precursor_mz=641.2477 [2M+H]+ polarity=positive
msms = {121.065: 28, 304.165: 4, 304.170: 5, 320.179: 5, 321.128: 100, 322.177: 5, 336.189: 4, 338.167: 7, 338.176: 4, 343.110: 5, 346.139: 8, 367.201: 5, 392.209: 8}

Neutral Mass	320.1195
Formula	C16H20N2O3S
Smiles	COc1ccc(CNC(C)c2ccc(S(N)(=O)=O)cc2)cc1
Name	4-(1-{[(4-methoxyphenyl)methyl]amino}ethyl)benzene-1-sulfonamide
Instrument	Bruker timsTOF Pro 2
Collision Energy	20 eV
Ccs	240.0
